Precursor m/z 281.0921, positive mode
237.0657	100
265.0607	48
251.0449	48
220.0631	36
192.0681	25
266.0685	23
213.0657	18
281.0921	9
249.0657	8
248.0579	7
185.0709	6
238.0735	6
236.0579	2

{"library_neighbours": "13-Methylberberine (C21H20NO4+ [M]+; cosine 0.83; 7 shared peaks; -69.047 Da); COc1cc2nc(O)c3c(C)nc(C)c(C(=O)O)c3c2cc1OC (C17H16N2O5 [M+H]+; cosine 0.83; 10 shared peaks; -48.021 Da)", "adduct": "[M+H]+", "neutral_mass": "280.0848", "candidate_formulas": "C16H12N2O3 (+0.1 ppm), C10H17ClF4O2 (-1.8 ppm), C9H12N8OS (-2.3 ppm); 19 CHNOPSFCl formulas within 5 ppm", "formula": "C16H12N2O3", "fragments": "266.0685 C15H10N2O3+; 265.0607 C15H9N2O3+; 251.0449 C14H7N2O3+; 249.0657 C15H9N2O2+; 248.0579 C15H8N2O2+; 237.0657 C14H9N2O2+; 220.0631 C14H8N2O+; 192.0681 C13H8N2+", "np_class": "Alkaloids; Tryptophan alkaloids; Carboline alkaloids", "groups": "methoxy, benzene ring, pyridine, indole", "smiles": "COc1c(OC)c2nccc3c4ccccc4n(c1=O)c23", "name": "4,5-DIMETHOXYCANTHIN-6-ONE", "reported_from": "Picrasma quassioides", "instrument": "Orbitrap ID-X", "collision_energy": "NCE 45%"}
